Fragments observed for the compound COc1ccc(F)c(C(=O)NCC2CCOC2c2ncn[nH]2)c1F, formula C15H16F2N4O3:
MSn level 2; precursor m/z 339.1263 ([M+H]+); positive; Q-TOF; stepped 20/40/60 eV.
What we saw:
m/z	83.0494	95.0297	122.0719	124.0877	128.0074	134.0720	140.0826	143.0311	152.0827	171.0262	321.1164	339.1267
norm. int.	0.05	0.13	0.42	0.06	0.07	0.09	0.44	0.17	0.39	0.92	0.06	1.00
